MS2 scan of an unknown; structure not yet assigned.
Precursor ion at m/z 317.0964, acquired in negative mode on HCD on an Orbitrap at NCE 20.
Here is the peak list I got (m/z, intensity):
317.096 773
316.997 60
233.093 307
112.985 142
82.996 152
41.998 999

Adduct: [M-H]-
Formula: C16H18N2O3S
Name: N-(2-{[(2-methoxy-3-methylphenyl)carbonyl]amino}ethyl)thiophene-2-carboxamide
Smiles: COc1c(C)cccc1C(=O)NCCNC(=O)c1cccs1
